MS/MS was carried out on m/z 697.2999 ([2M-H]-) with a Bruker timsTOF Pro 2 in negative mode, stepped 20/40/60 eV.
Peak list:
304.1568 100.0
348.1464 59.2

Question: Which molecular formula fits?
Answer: C19H19N5O2
Question: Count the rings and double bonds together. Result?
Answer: 13
Question: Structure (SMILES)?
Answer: CCN1CC(=Cc2cnnn2C)c2nc3ccccc3c(C(=O)O)c2C1
